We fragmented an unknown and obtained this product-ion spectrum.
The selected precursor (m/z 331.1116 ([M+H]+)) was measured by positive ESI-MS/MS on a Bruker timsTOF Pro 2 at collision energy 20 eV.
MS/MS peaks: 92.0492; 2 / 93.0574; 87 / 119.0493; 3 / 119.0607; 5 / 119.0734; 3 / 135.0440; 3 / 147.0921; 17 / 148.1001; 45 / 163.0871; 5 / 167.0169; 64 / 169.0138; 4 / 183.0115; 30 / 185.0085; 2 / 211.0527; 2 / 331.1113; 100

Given [M+H]+, one obtains M = 331.1116 - 1.0073 = 330.1043 Da.
Within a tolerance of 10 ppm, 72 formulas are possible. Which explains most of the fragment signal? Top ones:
C10H18N8OS2 -0.5 ppm, 99%
C17H18N2O3S +1.5 ppm, 98%
C12H13F3N6O2 -2.7 ppm, 99%
Explained-intensity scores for C17H18N2O3S and C10H18N8OS2 are indistinguishable; the molecular formula is C17H18N2O3S (+1.5 ppm, RDBE 10).
Major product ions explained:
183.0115 C8H7O3S+, loss of C9H12N2
167.0169 C8H7O2S+, loss of C9H12N2O
148.1001 C9H12N2+, loss of C8H7O3S
147.0921 C9H11N2+, loss of C8H8O3S
93.0574 C6H7N+, loss of C11H12NO3S
Each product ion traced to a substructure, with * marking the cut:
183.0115 *S(=O)(=O)c1ccc2c(c1)CCO2
148.1001 *N(Cc1ccccn1)C1CC1
147.0921 *N(Cc1ccccn1)C1CC1
93.0574 *Cc1ccccn1
Spectrum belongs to N-cyclopropyl-N-[(pyridin-2-yl)methyl]-2,3-dihydro-1-benzofuran-5-sulfonamide (C17H18N2O3S); structure given as O=S(=O)(c1ccc2c(c1)CCO2)N(Cc1ccccn1)C1CC1.
